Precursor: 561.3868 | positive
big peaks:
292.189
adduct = [2M+Na]+
formula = C15H27NO3
fragments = 292.189 C15H27NNaO3+
rdbe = 3
instrument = Bruker timsTOF Pro 2
collision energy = stepped 20/40/60 eV
ccs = 261.2
